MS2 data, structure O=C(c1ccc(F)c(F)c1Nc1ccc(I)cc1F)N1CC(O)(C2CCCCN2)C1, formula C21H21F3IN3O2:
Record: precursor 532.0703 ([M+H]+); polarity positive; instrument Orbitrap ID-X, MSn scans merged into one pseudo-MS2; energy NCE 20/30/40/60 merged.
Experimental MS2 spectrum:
m_z=249.040, height=100
m_z=84.080, height=57
m_z=221.045, height=52
m_z=200.031, height=29
m_z=139.123, height=22
m_z=201.039, height=20
m_z=122.096, height=17
m_z=112.112, height=17
m_z=140.107, height=13
m_z=229.034, height=13
m_z=174.028, height=10
m_z=181.032, height=9
m_z=110.096, height=9
m_z=220.037, height=8
m_z=117.021, height=7
m_z=219.049, height=6
m_z=56.049, height=6
m_z=173.020, height=5
m_z=182.040, height=5
m_z=82.065, height=4
